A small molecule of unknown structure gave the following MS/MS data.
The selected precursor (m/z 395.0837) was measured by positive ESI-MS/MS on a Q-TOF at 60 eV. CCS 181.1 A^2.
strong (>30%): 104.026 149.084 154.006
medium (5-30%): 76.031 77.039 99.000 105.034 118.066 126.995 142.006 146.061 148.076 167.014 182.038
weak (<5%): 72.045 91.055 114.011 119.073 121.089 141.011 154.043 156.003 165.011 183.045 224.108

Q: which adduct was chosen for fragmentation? [M+H]+. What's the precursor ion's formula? C18H20ClN2O4S+. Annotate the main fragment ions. 154.006 C7H5ClNO+, 146.061 C9H8NO+, 105.034 C7H5O+. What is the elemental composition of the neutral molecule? C18H19ClN2O4S. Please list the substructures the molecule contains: amide; aniline nitrogen; sulfonamide; benzene ring; aryl chloride. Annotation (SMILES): CC1CN(S(=O)(=O)c2cccc(C(=O)N(C)C)c2)c2cccc(Cl)c2O1.
